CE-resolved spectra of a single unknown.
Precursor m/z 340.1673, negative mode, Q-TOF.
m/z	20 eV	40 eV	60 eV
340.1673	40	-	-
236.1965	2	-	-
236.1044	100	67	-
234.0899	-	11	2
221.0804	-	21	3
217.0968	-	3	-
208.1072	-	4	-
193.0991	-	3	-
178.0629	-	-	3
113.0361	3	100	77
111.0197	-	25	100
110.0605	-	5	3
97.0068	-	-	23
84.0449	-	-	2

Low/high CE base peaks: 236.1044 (C11H14N3O3-) / 111.0197 (C4H3N2O2-).
Q: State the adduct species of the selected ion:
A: [M-H]-
Q: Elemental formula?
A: C19H23N3O3
Q: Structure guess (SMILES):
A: Cc1noc(C)c1CCN1C(=O)NC(C)(CCc2ccccc2)C1=O
